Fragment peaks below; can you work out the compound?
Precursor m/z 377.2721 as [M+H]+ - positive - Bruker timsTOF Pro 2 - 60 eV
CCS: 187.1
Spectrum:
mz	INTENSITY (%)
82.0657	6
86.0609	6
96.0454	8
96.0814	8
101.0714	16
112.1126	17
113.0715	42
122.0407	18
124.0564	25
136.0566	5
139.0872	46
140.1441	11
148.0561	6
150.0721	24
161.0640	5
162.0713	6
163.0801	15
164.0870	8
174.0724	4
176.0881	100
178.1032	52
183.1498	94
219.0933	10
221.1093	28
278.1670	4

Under [M+H]+, neutral M equals 377.2721 - 1.0073 = 376.2648 Da.
With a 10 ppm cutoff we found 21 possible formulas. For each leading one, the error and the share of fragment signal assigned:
C20H40O4S +0.2 ppm, 48%
C21H33FN4O +2.6 ppm, 99%
C13H32N10O3 -2.8 ppm, 66%
C16H36N6O2S +7.4 ppm, 93%
Record: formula C21H33FN4O; mass accuracy +2.6 ppm; RDBE 7; chosen by fragment support.
MS2 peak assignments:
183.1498 C10H19N2O+, loss of C11H15FN2
178.1032 C11H13FN+, loss of C10H21N3O
176.0881 C11H11FN+, loss of C10H23N3O
139.0872 C7H11N2O+, loss of C14H23FN2
113.0715 C5H9N2O+, loss of C16H25FN2
Suggested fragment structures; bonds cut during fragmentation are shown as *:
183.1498 *C(=O)NCCCN1CCCCC1C
178.1032 *CC1CCN(c2ccc(F)cc2)C1
176.0881 *CC1CCN(c2ccc(F)cc2)C1
113.0715 *CCCNC(=O)NC*
Annotation: c1cc(N2CCC(CNC(=O)NCCCN3CCCCC3C)C2)ccc1F, C21H33FN4O
